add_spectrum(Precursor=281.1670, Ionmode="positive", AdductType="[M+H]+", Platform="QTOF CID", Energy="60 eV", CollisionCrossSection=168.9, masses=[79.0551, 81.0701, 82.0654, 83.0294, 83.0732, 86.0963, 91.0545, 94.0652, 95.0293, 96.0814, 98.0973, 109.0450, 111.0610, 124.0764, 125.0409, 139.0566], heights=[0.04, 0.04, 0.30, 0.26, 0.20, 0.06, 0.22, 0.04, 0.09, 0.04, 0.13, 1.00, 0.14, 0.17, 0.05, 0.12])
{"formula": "C15H21FN2O2", "groups": "amide, secondary amine, benzene ring, pyrrolidine, aryl fluoride", "smiles": "Cc1ccc(F)c(OCC(=O)NC2CCNC2(C)C)c1", "name": "N-(2,2-dimethylpyrrolidin-3-yl)-2-(2-fluoro-5-methylphenoxy)acetamide"}
